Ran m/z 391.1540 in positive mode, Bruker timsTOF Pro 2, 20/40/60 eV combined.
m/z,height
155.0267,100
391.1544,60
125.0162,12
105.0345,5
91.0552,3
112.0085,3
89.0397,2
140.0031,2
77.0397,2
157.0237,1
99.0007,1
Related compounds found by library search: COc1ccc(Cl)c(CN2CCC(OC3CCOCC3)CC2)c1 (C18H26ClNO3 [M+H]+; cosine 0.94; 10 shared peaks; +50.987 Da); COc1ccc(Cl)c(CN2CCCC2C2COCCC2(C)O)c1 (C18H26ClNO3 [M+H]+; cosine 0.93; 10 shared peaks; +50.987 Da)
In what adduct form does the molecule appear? [M+H]+
Enter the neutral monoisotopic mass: 390.1459
Deduce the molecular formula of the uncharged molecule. C19H23ClN4O3
Which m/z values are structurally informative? 125.0162 = chlorobenzyl; 91.0552 = benzyl/tropylium
Contained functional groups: amide, methoxy, tertiary amine, benzene ring, piperidine, pyrazole, aryl chloride
Tentative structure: COc1cc(CN2CCC3(CC2)Cn2nc(C(N)=O)cc2CO3)ccc1Cl
